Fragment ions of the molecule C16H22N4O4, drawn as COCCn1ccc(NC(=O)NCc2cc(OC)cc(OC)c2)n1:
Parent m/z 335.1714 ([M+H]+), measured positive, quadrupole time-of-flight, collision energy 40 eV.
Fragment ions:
77.0403 : 5 = C6H5+; 91.0553 : 11 = C7H7+; 108.0579 : 3; 121.0658 : 13 = C8H9O+; 136.0522 : 5 = C6H6N3O+; 151.0759 : 100 = C9H11O2+
